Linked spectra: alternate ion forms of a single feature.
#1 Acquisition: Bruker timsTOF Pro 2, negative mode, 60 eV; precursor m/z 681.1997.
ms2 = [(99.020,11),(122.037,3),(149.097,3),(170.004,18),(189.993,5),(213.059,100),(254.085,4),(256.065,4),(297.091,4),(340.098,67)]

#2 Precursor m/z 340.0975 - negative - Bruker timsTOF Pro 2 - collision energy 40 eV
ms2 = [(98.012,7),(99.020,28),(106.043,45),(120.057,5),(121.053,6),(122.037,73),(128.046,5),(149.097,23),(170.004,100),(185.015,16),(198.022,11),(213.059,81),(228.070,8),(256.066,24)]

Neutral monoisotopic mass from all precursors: 341.1035 from 681.1997 as [2M-H]-; 341.1048 from 340.0975 as [M-H]-.
FORMULA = C14H19N3O5S
FRAGMENTS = from the [2M-H]- precursor, 254.085 C12H16NO3S-; 213.059 C10H13O3S-; 189.993 C4H4N3O4S-; 99.020 C3H3N2O2-
SMILES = Cc1cc(S(=O)(=O)NCCc2nc(=O)o[nH]2)ccc1OC(C)C
